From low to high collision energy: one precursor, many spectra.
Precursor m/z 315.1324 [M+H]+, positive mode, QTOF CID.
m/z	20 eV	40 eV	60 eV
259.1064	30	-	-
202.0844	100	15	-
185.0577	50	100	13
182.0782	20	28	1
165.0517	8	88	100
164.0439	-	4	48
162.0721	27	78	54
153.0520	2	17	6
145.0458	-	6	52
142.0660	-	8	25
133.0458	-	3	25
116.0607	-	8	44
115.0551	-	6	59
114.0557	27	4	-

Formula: C15H17F3N2O2
Smiles: CCC(=O)NCC(=O)NC1CC1c1ccccc1C(F)(F)F
